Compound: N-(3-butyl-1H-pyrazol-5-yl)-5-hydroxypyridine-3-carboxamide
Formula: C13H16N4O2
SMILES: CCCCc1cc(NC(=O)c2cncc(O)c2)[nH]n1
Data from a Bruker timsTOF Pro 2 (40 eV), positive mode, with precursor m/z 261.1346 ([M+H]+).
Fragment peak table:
High, >30% | 243.124 200.070 122.024 94.029
Mid, 5-30% | 166.098 140.118 121.040 96.045
CCS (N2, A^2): 168.9
